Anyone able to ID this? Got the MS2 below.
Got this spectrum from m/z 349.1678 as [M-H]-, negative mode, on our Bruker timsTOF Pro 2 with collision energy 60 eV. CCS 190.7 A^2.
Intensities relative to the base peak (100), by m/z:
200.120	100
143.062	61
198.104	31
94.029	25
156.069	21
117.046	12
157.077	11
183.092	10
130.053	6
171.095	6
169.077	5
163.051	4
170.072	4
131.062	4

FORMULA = C20H22N4O2
SMILES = c1ccnc(OCC)c1C(=O)N1CCC(c2nc3ccccc3[nH]2)CC1
